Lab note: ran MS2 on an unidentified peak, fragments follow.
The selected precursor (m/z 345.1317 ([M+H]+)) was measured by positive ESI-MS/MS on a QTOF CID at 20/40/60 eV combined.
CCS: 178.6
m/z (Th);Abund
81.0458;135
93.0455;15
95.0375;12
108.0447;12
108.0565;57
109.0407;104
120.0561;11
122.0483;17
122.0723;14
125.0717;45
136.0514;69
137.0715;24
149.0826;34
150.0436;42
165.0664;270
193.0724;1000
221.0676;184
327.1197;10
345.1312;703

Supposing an [M+H]+ ion, M works out to 345.1317 - 1.0073 = 344.1244 Da.
10 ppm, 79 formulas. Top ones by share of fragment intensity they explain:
C12H17FN6O5 -0.1 ppm, 100%
C13H21N4O5P -1.5 ppm, 100%
C15H16N6O4 +3.3 ppm, 100%
C13H18F2N6OS +3.9 ppm, 100%
C15H24N2O3S2 +4.6 ppm, 100%
Candidate C15H16N6O4 preferred (+3.3 ppm, RDBE 11); candidates such as C12H17FN6O5 achieve the same coverage only with more heteroatom kinds.
Diagnostic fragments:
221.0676 C9H9N4O3+, loss of C6H8N2O
193.0724 C8H9N4O2+, loss of C7H8N2O2
165.0664 C8H9N2O2+, loss of C7H8N4O2
149.0826 C7H9N4+, loss of C8H8N2O4
125.0717 C6H9N2O+, loss of C9H8N4O3
109.0407 C5H5N2O+, loss of C10H12N4O3
81.0458 C4H5N2+, loss of C11H12N4O4
Pretty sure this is 2-(1,3-dimethyl-2,6-dioxo-2,3,6,7-tetrahydro-1H-purin-7-yl)-N-(6-methoxypyridin-2-yl)acetamide, C15H16N6O4, SMILES COc1cccc(NC(=O)Cn2cnc3c2c(=O)n(C)c(=O)n3C)n1.
